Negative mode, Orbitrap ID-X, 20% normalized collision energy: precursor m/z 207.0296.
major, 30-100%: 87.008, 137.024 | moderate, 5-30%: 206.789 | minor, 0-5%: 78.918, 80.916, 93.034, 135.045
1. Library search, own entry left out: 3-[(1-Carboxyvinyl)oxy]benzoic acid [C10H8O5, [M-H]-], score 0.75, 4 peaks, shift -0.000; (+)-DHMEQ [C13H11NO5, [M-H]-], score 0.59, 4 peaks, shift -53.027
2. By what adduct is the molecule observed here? [M-H]-
3. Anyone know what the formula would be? C10H8O5
4. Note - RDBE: 7
5. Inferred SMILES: CC(=O)C(=O)Oc1ccccc1C(=O)O
